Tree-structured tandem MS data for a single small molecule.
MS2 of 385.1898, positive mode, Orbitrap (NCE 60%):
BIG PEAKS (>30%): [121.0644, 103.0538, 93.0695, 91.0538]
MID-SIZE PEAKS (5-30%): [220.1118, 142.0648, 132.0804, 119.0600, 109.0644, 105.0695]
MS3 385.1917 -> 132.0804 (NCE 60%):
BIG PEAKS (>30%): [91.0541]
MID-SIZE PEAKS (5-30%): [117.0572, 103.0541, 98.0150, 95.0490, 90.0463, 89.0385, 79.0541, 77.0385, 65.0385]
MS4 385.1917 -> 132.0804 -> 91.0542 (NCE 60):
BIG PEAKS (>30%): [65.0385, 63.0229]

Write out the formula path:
C25H25N2O2+ -(C16H15NO2)-> C9H10N+ -(C2H3N)-> C7H7+
- Ionization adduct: [M+H]+
- what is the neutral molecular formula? C25H24N2O2
- Common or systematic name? N-[2-(1H-indol-3-yl)-2-phenylethyl]-2-(4-methylphenoxy)acetamide
- Structure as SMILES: c1cc(C)ccc1OCC(=O)NCC(c1ccccc1)c1c[nH]c2ccccc12
